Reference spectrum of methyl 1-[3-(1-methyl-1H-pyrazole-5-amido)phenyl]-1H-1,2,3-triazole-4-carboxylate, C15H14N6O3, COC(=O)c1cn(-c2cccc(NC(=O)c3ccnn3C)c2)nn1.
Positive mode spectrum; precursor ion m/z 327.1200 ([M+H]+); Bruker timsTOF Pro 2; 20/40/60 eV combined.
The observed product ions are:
abundant (> 30 %) at m/z 109.040 [C5H5N2O+]	157.040 [C9H5N2O+]	267.089.
less abundant (5–30 %) at m/z 83.061 [C4H7N2+]	102.034 [C7H4N+]	129.046 [C8H5N2+]	130.039	185.035 [C10H5N2O2+]	189.067	227.093	295.095 [C14H11N6O2+]	327.121 [C15H15N6O3+].
Ion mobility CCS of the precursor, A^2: 183.8
